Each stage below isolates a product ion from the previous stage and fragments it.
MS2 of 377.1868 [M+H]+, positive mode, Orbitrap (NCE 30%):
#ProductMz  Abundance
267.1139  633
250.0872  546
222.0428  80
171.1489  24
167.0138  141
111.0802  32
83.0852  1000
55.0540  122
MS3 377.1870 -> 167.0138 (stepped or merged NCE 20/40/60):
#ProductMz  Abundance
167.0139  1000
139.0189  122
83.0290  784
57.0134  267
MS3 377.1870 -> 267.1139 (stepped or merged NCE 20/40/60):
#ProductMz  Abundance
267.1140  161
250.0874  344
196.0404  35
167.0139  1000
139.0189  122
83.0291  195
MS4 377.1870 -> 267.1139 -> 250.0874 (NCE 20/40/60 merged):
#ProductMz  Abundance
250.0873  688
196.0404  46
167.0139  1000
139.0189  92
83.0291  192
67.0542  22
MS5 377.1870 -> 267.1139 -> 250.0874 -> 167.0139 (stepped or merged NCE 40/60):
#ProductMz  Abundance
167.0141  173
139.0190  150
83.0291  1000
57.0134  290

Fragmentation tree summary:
C20H26FN2O4+ -(C12H22N2O)-> C8H4FO3+
C20H26FN2O4+ -(C7H10O)-> C13H16FN2O3+ -(H3N)-> C13H13FNO3+ -(C5H9N)-> C8H4FO3+
{"formula": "C20H25FN2O4", "smiles": "O=C(O)c1ccc(C(=O)N2CCC(NC(=O)C3CCCCC3)CC2)c(F)c1"}
